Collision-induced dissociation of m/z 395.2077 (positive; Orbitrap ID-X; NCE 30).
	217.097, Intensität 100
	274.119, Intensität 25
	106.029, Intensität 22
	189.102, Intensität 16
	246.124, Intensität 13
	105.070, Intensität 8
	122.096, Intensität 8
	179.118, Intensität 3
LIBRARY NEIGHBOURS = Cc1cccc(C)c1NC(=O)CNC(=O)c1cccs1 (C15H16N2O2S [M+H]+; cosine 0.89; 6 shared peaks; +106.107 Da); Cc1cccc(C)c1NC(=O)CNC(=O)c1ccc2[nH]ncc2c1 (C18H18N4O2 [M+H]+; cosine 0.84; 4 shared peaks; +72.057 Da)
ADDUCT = [M+H]+
CANDIDATE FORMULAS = C22H26N4O3 (-0.2 ppm), C19H35FO3S2 (-1.9 ppm), C21H30O7 (+3.2 ppm), C10H29F2N8O4P (-3.4 ppm), C11H29ClF2N8O3 (-3.8 ppm); 37 CHNOPSFCl formulas within 5 ppm
FORMULA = C22H26N4O3
PRECURSOR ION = C22H27N4O3+
FRAGMENTS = 274.119 C14H16N3O3+, 246.124 C13H16N3O2+, 217.097 C12H13N2O2+, 189.102 C11H13N2O+, 106.029 C6H4NO+
SMILES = C1C(C(=O)NCC(=O)NCCc2ccccc2)CCCN1C(=O)c1ccncc1
